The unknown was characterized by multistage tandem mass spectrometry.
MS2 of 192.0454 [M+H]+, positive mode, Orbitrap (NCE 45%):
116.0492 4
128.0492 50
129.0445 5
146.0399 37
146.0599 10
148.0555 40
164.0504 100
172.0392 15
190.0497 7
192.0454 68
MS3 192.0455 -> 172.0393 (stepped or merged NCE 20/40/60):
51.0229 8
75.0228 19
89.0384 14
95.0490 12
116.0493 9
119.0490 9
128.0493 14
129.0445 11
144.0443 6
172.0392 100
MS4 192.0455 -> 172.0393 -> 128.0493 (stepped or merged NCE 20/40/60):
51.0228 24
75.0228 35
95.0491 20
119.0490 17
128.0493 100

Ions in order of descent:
C10H7FNO2+ -(FH)-> C10H6NO2+ -(CO2)-> C9H6N+
Which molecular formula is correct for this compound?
C10H6FNO2
Connectivity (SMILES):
O=C(O)c1cnc2c(F)cccc2c1
Identify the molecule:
8-Fluoroquinoline-3-carboxylic acid
